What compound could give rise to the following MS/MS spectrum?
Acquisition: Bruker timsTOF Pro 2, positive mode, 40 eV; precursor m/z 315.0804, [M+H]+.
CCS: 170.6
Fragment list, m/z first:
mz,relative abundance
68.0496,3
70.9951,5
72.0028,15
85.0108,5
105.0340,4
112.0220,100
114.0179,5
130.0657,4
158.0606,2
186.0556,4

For [M+H]+ the neutral molecule weighs 315.0804 - 1.0073 = 314.0731.
10 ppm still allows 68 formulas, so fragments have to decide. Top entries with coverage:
C9H14N8OS2 -0.2 ppm, 97%
C13H15FN2O4S -1.7 ppm, 100%
C16H14N2O3S +1.9 ppm, 100%
C10H15N6O2PS +5.2 ppm, 100%
Rather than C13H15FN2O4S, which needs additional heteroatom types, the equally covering C16H14N2O3S is selected (+1.9 ppm, RDBE 11).
Observed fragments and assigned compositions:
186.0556 C11H8NO2+, loss of C5H7NOS
130.0657 C9H8N+, loss of C7H7NO3S
112.0220 C5H6NS+, loss of C11H9NO3
68.0496 C4H6N+, loss of C12H9NO3S
Conclusion: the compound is Cc1csc(COC(=O)c2nc(C)oc2-c2ccccc2)n1, formula C16H14N2O3S.
Caveat: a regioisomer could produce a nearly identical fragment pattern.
